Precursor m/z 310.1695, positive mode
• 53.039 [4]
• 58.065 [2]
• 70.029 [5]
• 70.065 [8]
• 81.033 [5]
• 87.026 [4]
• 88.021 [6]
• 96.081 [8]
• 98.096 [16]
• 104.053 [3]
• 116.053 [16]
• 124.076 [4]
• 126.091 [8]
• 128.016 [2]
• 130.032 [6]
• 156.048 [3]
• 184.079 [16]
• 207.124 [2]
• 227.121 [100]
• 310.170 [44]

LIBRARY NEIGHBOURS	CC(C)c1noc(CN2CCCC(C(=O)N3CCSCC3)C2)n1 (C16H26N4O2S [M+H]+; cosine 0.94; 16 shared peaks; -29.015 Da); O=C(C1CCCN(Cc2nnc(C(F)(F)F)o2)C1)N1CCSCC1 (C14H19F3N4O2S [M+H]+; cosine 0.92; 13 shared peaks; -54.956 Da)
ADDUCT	[M+H]+
CANDIDATE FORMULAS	C14H23N5OS (-0.3 ppm), C12H25FN3O3P (+1.5 ppm), C11H21F2N5O3 (+3.2 ppm), C13H27NO5S (+4.0 ppm), C9H18F3N9 (-4.9 ppm); 10 CHNOPSFCl formulas within 5 ppm
FORMULA	C14H23N5OS
NAME	4-{1-[(1-methyl-1H-1,2,4-triazol-5-yl)methyl]piperidine-3-carbonyl}thiomorpholine
SMILES	Cn1ncnc1CN1CCCC(C(=O)N2CCSCC2)C1
INSTRUMENT	Orbitrap ID-X, MSn scans merged into one pseudo-MS2
COLLISION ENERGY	merged NCE 20/30/40/60
